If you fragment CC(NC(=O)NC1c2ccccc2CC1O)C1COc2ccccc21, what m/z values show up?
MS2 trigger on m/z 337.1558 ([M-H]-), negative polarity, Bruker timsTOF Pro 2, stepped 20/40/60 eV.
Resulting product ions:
S [> 30 %]: 130.067 [C9H8N-] 148.077 [C9H10NO-]
M [5–30 %]: 319.145 [C20H19N2O2-] 162.092 [C10H12NO-] 320.150 [C20H20N2O2-] 106.041 [C7H6O-]
W [≤ 5 %]: 337.158 [C20H21N2O3-] 93.033 [C6H5O-] 131.062 [C8H7N2-] 174.058 [C10H8NO2-] 119.049 [C8H7O-] 119.047
